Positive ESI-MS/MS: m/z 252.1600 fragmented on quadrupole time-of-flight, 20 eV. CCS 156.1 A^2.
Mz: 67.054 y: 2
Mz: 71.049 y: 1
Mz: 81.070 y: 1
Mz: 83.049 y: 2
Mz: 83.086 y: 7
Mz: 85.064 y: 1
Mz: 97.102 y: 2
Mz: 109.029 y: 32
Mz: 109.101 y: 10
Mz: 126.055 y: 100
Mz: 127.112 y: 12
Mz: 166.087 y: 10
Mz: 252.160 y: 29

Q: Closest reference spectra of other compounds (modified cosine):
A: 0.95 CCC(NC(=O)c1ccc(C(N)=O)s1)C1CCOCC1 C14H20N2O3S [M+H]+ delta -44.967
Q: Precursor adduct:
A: [M+H]+
Q: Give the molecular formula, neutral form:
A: C14H21NO3
Q: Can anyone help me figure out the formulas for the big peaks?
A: 127.112 C8H15O+, 126.055 C6H8NO2+, 109.029 C6H5O2+
Q: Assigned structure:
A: CCC(NC(=O)c1ccc(C)o1)C1CCOCC1
